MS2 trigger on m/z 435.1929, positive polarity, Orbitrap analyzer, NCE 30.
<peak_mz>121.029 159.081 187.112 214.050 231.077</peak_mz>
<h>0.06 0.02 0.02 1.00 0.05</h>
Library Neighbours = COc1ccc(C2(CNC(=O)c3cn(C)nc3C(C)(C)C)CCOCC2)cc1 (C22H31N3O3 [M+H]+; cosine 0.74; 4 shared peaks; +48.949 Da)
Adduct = [M+H]+
Formula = C25H26N2O5
Fragments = 231.077 C12H11N2O3+; 214.050 C12H8NO3+; 121.029 C7H5O2+
Name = JW 55
Smiles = COc1ccc(C2(CNC(=O)c3ccc(NC(=O)c4ccco4)cc3)CCOCC2)cc1
